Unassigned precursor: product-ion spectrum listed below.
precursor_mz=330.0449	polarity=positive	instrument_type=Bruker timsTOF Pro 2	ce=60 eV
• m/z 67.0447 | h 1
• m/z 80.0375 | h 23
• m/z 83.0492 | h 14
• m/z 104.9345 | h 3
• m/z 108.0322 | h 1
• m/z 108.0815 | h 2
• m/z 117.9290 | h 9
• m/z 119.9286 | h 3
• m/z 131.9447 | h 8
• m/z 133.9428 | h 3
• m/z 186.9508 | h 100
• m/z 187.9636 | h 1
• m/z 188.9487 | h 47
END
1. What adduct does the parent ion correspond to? [M+H]+
2. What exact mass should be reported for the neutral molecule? 329.0375
3. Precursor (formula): C12H17BrN3O3+
4. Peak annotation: 186.9508 C5H4BrN2O+, 83.0492 C5H7O+, 80.0375 C4H4N2+
5. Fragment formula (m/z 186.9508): C5H4BrN2O+
6. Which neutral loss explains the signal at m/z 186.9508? C7H13NO2
7. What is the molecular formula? C12H16BrN3O3
8. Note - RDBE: 6
9. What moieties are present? amide; morpholine; pyrazole; aryl bromide
10. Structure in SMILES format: Cn1cc(Br)c(C(=O)N2CCOC3(CCOC3)C2)n1
